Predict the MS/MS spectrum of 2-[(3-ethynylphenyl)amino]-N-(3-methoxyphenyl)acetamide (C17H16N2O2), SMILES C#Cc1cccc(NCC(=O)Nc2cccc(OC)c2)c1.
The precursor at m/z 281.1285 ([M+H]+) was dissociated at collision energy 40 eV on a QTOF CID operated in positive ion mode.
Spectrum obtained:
130.0660:100[C9H8N+] 103.0549:14[C8H7+] 101.0392:8[C8H5+] 102.0468:6[C8H6+] 124.0762:5[C7H10NO+] 77.0393:5[C6H5+]
